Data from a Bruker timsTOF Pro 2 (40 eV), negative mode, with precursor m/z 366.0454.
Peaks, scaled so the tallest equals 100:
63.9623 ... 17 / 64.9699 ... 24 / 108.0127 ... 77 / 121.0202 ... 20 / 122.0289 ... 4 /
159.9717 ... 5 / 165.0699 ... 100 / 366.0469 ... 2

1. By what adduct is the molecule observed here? [M-H]-
2. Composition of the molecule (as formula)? C13H19Cl2N3O3S
3. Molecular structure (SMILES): CCCN(CC(=O)Nc1cc(Cl)ccc1Cl)S(=O)(=O)N(C)C
